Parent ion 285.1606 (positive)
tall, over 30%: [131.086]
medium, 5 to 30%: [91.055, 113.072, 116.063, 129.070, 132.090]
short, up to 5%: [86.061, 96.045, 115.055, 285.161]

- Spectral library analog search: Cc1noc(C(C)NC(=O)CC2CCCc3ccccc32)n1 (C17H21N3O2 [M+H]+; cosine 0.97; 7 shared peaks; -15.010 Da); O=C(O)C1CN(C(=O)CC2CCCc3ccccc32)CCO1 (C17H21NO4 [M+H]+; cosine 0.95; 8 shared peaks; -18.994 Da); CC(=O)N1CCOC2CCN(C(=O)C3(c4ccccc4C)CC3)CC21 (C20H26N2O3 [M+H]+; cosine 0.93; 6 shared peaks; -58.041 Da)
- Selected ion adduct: [M+H]+
- Molecular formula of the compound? C17H20N2O2
- Fragment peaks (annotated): 131.086 C10H11+, 129.070 C10H9+, 116.063 C9H8+, 113.072 C5H9N2O+, 91.055 C7H7+
- What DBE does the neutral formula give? 9
- Please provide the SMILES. Cc1noc(C)c1NC(=O)CC1CCCc2ccccc21
- Instrument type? Bruker timsTOF Pro 2
- CE: stepped 20/40/60 eV
- CCS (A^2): 166.9
